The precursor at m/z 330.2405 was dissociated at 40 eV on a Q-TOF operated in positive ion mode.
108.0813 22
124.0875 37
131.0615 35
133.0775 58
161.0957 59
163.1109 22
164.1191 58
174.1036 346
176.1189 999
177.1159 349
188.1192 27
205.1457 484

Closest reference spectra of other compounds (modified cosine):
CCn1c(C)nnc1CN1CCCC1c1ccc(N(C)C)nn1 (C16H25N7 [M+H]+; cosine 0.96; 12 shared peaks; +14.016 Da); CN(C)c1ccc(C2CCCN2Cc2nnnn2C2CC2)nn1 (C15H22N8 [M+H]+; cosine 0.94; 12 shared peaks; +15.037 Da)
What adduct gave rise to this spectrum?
[M+H]+
What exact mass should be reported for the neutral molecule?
329.2328
Candidate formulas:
C17H27N7 (+1.3 ppm), C16H31N3O4 (+5.4 ppm), C11H29F2N7O2 (-5.6 ppm), C14H31N7S (-8.9 ppm); 10 CHNOPSFCl formulas within 10 ppm
State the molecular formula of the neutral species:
C17H27N7
Peak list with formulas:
205.1457 C11H17N4+, 177.1159 C9H13N4+, 176.1189 C10H14N3+, 174.1036 C10H12N3+, 164.1191 C9H14N3+, 161.0957 C9H11N3+, 133.0775 C8H9N2+, 124.0875 C6H10N3+
Key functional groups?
tertiary amine; pyrrolidine
Which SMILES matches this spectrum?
CC(C)Cn1ncnc1CN1CCCC1c1ccc(N(C)C)nn1
